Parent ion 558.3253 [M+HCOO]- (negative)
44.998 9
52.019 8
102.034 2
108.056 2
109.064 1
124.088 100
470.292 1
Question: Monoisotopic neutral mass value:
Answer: 513.3279
Question: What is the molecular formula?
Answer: C29H41F2N5O
Question: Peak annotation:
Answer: 124.088 C6H10N3-, 52.019 C3H2N-
Question: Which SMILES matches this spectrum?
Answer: Cc1nnc(C(C)C)n1C1CC2CCC(C1)N2CCC(NC(=O)C1CCC(F)(F)CC1)c1ccccc1
Question: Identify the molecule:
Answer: Maraviroc
Question: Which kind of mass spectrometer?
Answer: Orbitrap ID-X
Question: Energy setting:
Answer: 60% (normalized)
